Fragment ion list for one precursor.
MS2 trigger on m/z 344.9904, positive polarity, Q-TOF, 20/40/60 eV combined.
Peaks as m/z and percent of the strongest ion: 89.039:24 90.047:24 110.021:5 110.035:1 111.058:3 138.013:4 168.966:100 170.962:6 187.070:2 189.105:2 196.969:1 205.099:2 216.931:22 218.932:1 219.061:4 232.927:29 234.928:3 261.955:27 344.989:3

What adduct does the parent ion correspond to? [M+H]+
What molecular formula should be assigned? C12H13BrN2O3S
Inferred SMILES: C#CCNC(=O)CNS(=O)(=O)c1ccc(Br)cc1C
Library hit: 2-(4-bromo-2-methylbenzenesulfonamido)-N-(prop-2-yn-1-yl)acetamide
